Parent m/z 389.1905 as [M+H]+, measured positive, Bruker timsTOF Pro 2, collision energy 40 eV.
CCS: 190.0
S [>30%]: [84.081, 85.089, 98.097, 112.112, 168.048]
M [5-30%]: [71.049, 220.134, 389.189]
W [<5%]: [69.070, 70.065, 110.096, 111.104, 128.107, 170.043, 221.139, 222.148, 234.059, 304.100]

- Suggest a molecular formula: C21H28N2O3S
- Structure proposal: O(CCN1CCCCC1)c1ccc(OCc2csc(C3CCCO3)n2)cc1
- Which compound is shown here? 1-[2-(4-{[2-(oxolan-2-yl)-1,3-thiazol-4-yl]methoxy}phenoxy)ethyl]piperidine
